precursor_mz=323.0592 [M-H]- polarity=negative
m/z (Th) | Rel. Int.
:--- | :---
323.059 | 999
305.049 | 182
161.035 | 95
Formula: C18H13ClN2O2
Rdbe: 13
Groups: amide, benzene ring, aryl chloride
Smiles: NC(=O)c1ccccc1NC(=O)c1cccc2c(Cl)cccc12
Instrument: Orbitrap ID-X
Collision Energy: NCE 20
